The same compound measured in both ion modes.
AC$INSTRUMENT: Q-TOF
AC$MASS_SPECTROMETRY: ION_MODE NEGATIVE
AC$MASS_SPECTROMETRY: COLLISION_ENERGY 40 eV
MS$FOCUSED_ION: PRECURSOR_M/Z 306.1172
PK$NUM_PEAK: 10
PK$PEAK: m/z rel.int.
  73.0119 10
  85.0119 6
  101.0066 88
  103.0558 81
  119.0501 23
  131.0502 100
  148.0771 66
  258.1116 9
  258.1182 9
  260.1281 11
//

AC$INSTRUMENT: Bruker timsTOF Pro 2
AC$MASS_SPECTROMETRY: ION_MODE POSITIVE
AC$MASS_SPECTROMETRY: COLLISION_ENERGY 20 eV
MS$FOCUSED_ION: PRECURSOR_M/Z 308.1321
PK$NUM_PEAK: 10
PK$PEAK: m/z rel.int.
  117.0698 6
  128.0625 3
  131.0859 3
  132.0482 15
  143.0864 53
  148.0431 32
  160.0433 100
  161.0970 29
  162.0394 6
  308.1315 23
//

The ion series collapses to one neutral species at 307.1245 from 306.1172 as [M-H]-; 307.1248 from 308.1321 as [M+H]+.
Question: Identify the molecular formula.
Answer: C16H21NO3S
Question: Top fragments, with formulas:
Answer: from the [M+H]+ precursor, 161.0970 C11H13O+; 160.0433 C6H10NO2S+; 148.0431 C5H10NO2S+; 143.0864 C11H11+; 132.0482 C5H10NOS+
Question: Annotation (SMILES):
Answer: O=C(NCC1CCOC1c1ccccc1)C1(O)CCSC1
